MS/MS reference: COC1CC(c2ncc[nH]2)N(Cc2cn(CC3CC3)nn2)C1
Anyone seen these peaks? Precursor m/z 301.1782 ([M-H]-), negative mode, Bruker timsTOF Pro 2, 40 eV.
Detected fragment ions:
strong (>30%): 105.0459 107.0613 134.0728 166.0987
medium (5-30%): 93.0462 121.0777 132.0563 170.0719
Collision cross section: 173.2
